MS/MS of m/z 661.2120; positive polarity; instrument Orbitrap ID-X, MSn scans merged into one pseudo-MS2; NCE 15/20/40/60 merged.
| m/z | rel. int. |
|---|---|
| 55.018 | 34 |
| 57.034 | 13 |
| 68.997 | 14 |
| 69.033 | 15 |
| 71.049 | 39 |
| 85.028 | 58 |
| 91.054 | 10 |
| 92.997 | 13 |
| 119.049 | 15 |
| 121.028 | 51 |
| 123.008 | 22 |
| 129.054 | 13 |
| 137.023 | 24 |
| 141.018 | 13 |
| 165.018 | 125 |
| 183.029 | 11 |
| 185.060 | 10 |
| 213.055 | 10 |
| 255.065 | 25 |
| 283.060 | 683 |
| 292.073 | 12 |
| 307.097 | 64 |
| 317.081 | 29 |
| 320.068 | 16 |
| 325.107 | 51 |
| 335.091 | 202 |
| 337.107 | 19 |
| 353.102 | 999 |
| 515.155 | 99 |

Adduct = [M+H]+
Formula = C32H36O15
Smiles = CC1OC(OCC2OC(OCC3(C)C=Cc4c(cc5occ(-c6ccc(O)cc6)c(=O)c5c4O)O3)C(O)C(O)C2O)C(O)C(O)C1O
